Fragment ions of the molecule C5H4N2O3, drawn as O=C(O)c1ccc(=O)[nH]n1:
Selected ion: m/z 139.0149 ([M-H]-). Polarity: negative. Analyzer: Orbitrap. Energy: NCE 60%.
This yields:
strong (>30%): 41.9981 [CNO-] 41.0028
medium (5-30%): 95.0246 [C4H3N2O-] 40.0188 67.0185
weak (<5%): 49.0079 52.0188 69.0088
